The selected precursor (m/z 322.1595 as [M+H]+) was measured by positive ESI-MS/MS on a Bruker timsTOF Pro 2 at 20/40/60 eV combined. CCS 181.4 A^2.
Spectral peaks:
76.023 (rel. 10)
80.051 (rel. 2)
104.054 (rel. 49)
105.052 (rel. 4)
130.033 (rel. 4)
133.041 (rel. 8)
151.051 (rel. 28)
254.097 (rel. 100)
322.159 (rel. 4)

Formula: C16H23N3O2S
Smiles: O=C(NCc1ccnc(OC2CCCC2)c1)N1CCSCC1
Name: N-{[2-(cyclopentyloxy)pyridin-4-yl]methyl}thiomorpholine-4-carboxamide
